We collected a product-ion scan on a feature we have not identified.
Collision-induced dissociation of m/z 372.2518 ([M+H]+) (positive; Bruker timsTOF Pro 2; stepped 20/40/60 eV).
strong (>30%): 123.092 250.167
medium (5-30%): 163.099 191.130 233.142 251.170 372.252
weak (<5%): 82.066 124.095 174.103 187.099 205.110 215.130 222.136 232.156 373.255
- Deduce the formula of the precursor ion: C19H30N7O+
- Composition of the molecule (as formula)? C19H29N7O
- Deduced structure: CC(NC1CCN(c2nc(C(=O)NC)nc(C)c2C)C1)c1cc(C)n(C)n1
